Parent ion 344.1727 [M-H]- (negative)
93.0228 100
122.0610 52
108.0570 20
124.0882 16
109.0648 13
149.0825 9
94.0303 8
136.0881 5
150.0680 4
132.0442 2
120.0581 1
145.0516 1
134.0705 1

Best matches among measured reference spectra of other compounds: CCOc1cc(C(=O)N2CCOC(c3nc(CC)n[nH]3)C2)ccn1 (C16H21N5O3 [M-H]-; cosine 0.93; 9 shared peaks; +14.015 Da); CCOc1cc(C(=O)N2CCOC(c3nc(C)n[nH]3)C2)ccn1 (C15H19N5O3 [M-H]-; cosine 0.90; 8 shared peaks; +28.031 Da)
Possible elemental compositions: C17H23N5O3 (-0.3 ppm), C16H27NO7 (+3.5 ppm), C17H26ClF2N3 (+4.8 ppm), C15H20FN9 (-7.5 ppm), C15H30F3NS2 (+8.1 ppm); 36 CHNOPSFCl formulas within 10 ppm
Which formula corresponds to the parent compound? C17H23N5O3
Write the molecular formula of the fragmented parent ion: C17H22N5O3-
Mass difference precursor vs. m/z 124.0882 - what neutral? C11H12N2O3
Unsaturation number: 9
Known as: 4-(2-ethoxypyridine-4-carbonyl)-2-[3-(propan-2-yl)-1H-1,2,4-triazol-5-yl]morpholine
Any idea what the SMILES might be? CCOc1cc(C(=O)N2CCOC(c3nc(C(C)C)n[nH]3)C2)ccn1
Instrument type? Bruker timsTOF Pro 2
CE: 60 eV
Collision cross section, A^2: 183.0
